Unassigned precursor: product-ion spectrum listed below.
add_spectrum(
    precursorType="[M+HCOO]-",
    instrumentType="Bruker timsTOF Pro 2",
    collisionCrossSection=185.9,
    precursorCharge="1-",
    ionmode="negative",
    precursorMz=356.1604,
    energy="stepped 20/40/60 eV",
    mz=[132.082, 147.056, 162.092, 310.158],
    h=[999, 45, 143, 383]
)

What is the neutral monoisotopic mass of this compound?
311.1634
Annotated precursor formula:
C19H22N3O4-
Which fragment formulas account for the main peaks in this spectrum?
310.158 C18H20N3O2-; 162.092 C10H12NO-; 147.056 C8H7N2O-; 132.082 C9H10N-
Can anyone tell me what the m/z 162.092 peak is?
C10H12NO-
What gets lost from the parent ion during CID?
CH2O2 (formic acid from the adduct) to 310.158
Which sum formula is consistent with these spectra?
C18H21N3O2
Q: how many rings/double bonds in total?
10
Substructure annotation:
urea, benzene ring, pyridine, morpholine
Translate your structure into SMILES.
CC(NC(=O)N1CCOCC1c1ccccc1)c1cccnc1
